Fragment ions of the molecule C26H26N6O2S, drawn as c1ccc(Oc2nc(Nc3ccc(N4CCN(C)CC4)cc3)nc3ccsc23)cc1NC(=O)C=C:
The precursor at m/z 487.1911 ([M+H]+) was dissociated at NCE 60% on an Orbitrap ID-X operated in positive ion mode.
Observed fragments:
m/z          height       label
--------------------------------------
55.0175      44           C3H3O+
58.0647      100          C3H8N+
70.0646      84           C4H8N+
72.0803      34           C4H10N+
110.0595     50           C6H8NO+
117.0567     44           C8H7N+
118.0645     28           C8H8N+
119.0724     41           C8H9N+
122.0596     23           C7H8NO+
216.0345     23
242.0377     40           C12H8N3OS+
256.0408     28
266.0375     80           C14H8N3OS+
268.0531     46           C14H10N3OS+
331.0645     39           C18H11N4OS+
374.1067     24           C20H16N5OS+
